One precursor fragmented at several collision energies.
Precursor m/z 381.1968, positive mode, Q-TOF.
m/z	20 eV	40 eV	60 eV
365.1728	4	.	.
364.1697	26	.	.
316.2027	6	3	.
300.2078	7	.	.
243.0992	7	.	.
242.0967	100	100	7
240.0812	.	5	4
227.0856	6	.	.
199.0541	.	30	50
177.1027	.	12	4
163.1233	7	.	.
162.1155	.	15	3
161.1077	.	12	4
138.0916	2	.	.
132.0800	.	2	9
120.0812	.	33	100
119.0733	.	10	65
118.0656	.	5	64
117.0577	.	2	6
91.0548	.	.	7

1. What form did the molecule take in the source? [M+H]+
2. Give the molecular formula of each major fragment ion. 364.1697 C18H26N3O3S+; 177.1027 C10H13N2O+; 162.1155 C10H14N2+; 161.1077 C10H13N2+; 120.0812 C8H10N+; 119.0733 C8H9N+; 118.0656 C8H8N+
3. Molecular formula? C18H28N4O3S
4. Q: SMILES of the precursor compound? CC1(C)CCCC1NC(=O)N1CCN(c2ccc(S(N)(=O)=O)cc2)CC1
